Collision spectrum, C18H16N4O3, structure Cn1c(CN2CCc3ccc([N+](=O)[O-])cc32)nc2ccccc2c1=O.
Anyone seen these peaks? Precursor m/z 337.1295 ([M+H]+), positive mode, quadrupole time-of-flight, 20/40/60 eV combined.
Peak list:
>30%: 177.0669 131.0734 337.1299 | 5-30%: 130.0656 | <5%: 174.0790 119.0734 161.0713 146.0613
Ion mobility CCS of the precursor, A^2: 179.5
